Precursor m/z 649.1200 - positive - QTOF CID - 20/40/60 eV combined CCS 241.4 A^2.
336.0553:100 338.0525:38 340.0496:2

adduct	[2M+Na]+
formula	C13H16ClN3O2S
precursor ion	C26H32Cl2N6NaO4S2+
